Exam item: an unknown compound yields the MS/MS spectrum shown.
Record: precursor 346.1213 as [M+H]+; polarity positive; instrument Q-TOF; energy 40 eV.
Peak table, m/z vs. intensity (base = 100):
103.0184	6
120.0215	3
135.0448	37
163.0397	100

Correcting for [M+H]+, the parent compound comes out at 346.1213 - 1.0073 = 345.1140 Da.
Formula: C19H20ClNO3, +2.5 ppm, RDBE 10 (one of 74 candidates at 10 ppm).
Here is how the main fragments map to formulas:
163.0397 C9H7O3+, loss of C10H14ClN
135.0448 C8H7O2+, loss of C11H14ClNO
103.0184 C7H3O+, loss of C12H18ClNO2
These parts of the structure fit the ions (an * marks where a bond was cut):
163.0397 *C(=O)c1cccc(C(=O)OC)c1
135.0448 *c1cccc(C(=O)OC)c1
Everything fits O=C(Nc1c(CC)ccc(Cl)c1CC)c1cccc(C(=O)OC)c1, a C19H20ClNO3 molecule.
